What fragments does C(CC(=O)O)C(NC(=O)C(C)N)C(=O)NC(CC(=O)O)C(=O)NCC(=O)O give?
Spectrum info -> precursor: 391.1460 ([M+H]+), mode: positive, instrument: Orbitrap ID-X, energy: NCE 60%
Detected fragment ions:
30-100%:
102.0549 [C4H8NO2+], 84.0443 [C4H6NO+], 44.0495 [C2H6N+]
5-30%:
181.0612 [C8H9N2O3+], 155.0817 [C7H11N2O2+], 122.0964, 110.0600 [C6H8NO+], 110.0236 [C5H4NO2+], 88.0392 [C3H6NO2+], 76.0392 [C2H6NO2+], 56.0494 [C3H6N+]
0-5%:
156.0291 [C6H6NO4+]
